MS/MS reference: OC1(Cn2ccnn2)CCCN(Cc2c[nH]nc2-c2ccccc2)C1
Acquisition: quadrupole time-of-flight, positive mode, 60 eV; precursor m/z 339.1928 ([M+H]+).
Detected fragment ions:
peakList:
- [96.0817, 10.8]
- [103.0552, 40.7]
- [116.0506, 13.8]
- [117.0579, 12.7]
- [128.0553, 12.9]
- [130.0657, 100.0]
- [140.0502, 64.9]
- [157.0769, 49.7]
Collision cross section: 173.6
